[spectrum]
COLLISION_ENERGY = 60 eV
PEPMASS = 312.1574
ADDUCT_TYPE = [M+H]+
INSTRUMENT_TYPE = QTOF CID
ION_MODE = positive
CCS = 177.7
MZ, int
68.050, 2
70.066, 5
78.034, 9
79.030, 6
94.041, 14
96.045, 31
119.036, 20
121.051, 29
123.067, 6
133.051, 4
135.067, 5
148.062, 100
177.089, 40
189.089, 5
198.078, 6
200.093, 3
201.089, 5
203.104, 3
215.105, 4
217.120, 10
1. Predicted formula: C15H17N7O
2. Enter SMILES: Cn1ncc2c(N)nc(N3CCC(Oc4cccnc4)C3)nc21
3. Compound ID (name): 1-methyl-6-[3-(pyridin-3-yloxy)pyrrolidin-1-yl]-1H-pyrazolo[3,4-d]pyrimidin-4-amine
